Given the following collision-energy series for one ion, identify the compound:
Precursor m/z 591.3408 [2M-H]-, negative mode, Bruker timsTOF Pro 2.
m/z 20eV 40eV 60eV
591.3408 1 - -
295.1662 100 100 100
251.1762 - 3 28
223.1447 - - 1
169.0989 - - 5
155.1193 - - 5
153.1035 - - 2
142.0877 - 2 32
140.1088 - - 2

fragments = 295.1662 C15H23N2O4-, 251.1762 C14H23N2O2-, 142.0877 C7H12NO2-
formula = C15H24N2O4
smiles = O=C(O)CC1CCN(C(=O)CN2CCCCCC2=O)CC1
name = 2-{1-[2-(2-oxoazepan-1-yl)acetyl]piperidin-4-yl}acetic acid
